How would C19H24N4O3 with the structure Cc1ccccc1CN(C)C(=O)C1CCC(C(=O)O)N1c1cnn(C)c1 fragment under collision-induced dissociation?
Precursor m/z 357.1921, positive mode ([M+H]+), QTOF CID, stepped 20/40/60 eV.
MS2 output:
# tall, > 30 %
105.0702 [C8H9+] / 148.0874 [C8H10N3+] / 194.0928 [C9H12N3O2+]
# medium, 5–30 %
108.0558 [C5H6N3+] / 166.0977 [C8H12N3O+] / 298.1559 / 311.1870 [C18H23N4O+] / 357.1926 [C19H25N4O3+]
CCS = 183.1
